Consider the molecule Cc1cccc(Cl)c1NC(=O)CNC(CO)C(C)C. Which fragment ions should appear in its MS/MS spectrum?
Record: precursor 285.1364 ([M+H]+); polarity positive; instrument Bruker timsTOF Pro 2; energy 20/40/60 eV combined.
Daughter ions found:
69.0703 / 3, 77.0391 / 2, 79.0545 / 3, 106.0653 / 6, 116.1074 / 100, 142.0422 / 20, 285.1368 / 12
CCS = 165.9
